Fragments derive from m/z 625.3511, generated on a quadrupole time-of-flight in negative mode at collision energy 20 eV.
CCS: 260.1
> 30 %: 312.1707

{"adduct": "[2M-H]-", "formula": "C18H23N3O2", "fragments": "312.1707 C18H22N3O2-"}
